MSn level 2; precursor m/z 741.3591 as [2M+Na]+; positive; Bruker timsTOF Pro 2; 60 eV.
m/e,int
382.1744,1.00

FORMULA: C19H25N3O4
FRAGMENTS: 382.1744 C19H25N3NaO4+
